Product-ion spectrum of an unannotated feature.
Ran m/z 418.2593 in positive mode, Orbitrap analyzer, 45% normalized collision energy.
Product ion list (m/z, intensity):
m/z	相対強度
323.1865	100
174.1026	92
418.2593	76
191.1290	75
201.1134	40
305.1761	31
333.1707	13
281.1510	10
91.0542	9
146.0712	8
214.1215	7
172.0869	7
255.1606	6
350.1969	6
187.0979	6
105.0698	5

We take [M+H]+, so the intact neutral weighs 418.2593 - 1.0073 = 417.2520 Da.
We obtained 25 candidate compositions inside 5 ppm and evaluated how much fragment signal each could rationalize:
C17H35N7O3S -0.4 ppm, 59%
C20H31F4N5 +1.1 ppm, 51%
C25H31N5O -2.0 ppm, 100%
C17H33ClFN9 -2.7 ppm, 52%
C22H32FN5O2 -4.7 ppm, 64%
The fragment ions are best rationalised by C25H31N5O (delta -2.0 ppm, RDBE 13).
Working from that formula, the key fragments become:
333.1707 C20H21N4O+, loss of C5H11N
323.1865 C19H23N4O+, loss of C6H9N
305.1761 C19H21N4+, loss of C6H11NO
281.1510 C17H19N3O+, loss of C8H13N2
201.1134 C11H13N4+, loss of C14H19NO
191.1290 C10H15N4+, loss of C15H17NO
174.1026 C10H12N3+, loss of C15H20N2O
Fragment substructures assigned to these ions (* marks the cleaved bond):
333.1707 *C1=Nc2ncccc2NC12CCCN(C(=O)CCc1ccccc1)C2
It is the C25H31N5O compound drawn as O=C(CCc1ccccc1)N1CCCC2(C1)Nc1cccnc1N=C2NC1CCCC1.
